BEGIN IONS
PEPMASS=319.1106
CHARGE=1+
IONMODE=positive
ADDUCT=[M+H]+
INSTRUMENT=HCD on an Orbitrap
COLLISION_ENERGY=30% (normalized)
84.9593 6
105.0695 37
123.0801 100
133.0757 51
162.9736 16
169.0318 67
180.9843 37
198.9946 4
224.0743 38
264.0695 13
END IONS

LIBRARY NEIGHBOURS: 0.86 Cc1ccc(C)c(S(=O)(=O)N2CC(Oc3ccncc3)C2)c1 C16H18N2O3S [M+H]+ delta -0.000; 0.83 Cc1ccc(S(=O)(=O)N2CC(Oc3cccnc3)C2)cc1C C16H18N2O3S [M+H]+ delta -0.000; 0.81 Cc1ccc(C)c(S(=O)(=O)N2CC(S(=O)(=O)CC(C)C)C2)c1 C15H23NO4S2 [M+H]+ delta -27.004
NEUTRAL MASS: 318.1038
FORMULA: C16H18N2O3S
PRECURSOR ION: C16H19N2O3S+
FRAGMENTS: 133.0757 C8H9N2+
SMILES: Cn1cccc(C(=O)NCC2(O)CCCc3sccc32)c1=O
